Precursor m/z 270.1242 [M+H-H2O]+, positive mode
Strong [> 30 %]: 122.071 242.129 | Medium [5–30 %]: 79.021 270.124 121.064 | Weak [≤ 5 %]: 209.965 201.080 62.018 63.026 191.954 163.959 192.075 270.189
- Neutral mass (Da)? 287.1270
- Formula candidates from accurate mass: C15H17N3O3 (+1.7 ppm), C12H21ClF3NO (+3.9 ppm), C12H24ClF2NS (-3.9 ppm), C10H18ClN7O (+4.7 ppm); 14 CHNOPSFCl formulas within 5 ppm
- Molecular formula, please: C15H17N3O3
- Assign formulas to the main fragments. 242.129 C14H16N3O+; 122.071 C6H8N3+; 121.064 C8H9O+
- What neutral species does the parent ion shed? CO (carbon monoxide) to 242.129
- Which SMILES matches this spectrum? COc1cccc(C(O)C(=O)N2CCc3cn[nH]c3C2)c1
- Instrument: Orbitrap ID-X
- Energy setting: NCE 20
